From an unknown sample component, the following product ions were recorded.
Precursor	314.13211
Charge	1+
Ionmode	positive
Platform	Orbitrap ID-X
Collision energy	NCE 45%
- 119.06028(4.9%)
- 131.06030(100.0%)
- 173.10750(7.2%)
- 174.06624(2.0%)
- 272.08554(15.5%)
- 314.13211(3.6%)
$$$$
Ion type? [M+H]+. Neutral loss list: C3H6 (propene) to 272.08554. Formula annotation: C17H19N3OS. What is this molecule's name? N-{[1-(PROPAN-2-YL)-1H-1,3-BENZODIAZOL-5-YL]METHYL}-2-(THIOPHEN-3-YL)ACETAMIDE. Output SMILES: c1cc(CNC(=O)Cc2ccsc2)cc2ncn(C(C)C)c12.
